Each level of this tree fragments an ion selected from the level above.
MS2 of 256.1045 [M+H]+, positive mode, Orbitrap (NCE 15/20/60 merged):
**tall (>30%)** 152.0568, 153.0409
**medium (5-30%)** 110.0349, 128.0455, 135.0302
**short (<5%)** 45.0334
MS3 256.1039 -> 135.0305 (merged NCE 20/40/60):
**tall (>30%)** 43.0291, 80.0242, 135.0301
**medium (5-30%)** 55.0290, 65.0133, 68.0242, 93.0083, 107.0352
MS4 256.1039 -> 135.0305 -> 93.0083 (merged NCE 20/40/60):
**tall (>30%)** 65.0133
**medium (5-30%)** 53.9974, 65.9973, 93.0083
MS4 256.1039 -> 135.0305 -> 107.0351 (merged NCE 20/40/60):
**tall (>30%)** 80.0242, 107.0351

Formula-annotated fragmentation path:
C9H14N5O4+ -(C4H11NO3)-> C5H3N4O+ -(CH2N2)-> C4HN2O+
C9H14N5O4+ -(C4H11NO3)-> C5H3N4O+ -(CO)-> C4H3N4+
1. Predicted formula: C9H13N5O4
2. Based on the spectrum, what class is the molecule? Purines and purine derivatives
3. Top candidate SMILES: c1nc2c(=O)nc(N)[nH]c2n1COC(CO)CO
4. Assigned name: Ganciclovir
